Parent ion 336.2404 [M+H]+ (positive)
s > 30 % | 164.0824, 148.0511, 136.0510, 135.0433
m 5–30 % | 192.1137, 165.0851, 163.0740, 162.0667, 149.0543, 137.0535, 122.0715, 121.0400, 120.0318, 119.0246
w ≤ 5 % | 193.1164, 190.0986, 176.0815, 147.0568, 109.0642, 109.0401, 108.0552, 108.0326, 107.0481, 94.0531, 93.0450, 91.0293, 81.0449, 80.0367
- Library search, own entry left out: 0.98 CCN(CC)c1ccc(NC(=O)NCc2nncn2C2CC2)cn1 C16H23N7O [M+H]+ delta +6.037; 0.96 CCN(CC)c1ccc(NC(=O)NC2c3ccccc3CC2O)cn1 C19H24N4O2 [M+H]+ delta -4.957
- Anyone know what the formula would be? C17H29N5O2
- Determine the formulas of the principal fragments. 192.1137 C10H14N3O+, 164.0824 C8H10N3O+, 162.0667 C8H8N3O+, 136.0510 C6H6N3O+, 122.0715 C6H8N3+, 121.0400 C6H5N2O+, 119.0246 C6H3N2O+
- Deduced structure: CCC(C)NC(=O)C(C)NC(=O)Nc1ccc(N(CC)CC)nc1
- Name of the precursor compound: N-(butan-2-yl)-2-({[6-(diethylamino)pyridin-3-yl]carbamoyl}amino)propanamide
- MS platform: Bruker timsTOF Pro 2
- CE: 60 eV
- Collision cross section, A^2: 194.4
